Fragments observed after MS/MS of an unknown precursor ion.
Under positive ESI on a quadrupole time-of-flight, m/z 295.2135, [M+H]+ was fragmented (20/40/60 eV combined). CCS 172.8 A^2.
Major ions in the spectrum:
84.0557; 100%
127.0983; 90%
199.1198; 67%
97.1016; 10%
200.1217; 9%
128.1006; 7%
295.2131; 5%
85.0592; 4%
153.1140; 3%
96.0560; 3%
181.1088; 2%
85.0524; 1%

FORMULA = C15H26N4O2
SMILES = CC(OC1CCCCCC1)C(=O)N(C)Cc1ncnn1C
